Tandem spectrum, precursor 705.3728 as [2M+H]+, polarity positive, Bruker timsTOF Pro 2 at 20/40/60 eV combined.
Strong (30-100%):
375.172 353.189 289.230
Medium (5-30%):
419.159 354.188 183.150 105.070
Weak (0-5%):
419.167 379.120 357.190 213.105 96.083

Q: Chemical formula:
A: C18H28N2O3S
Q: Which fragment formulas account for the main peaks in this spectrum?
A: 353.189 C18H29N2O3S+; 213.105 C10H17N2OS+; 183.150 C10H19N2O+; 105.070 C8H9+; 96.083 C6H10N+
Q: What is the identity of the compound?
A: 2-methyl-N-({1-[(3-methylphenyl)methanesulfonyl]piperidin-3-yl}methyl)propanamide
Q: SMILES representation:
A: Cc1cccc(CS(=O)(=O)N2CCCC(CNC(=O)C(C)C)C2)c1
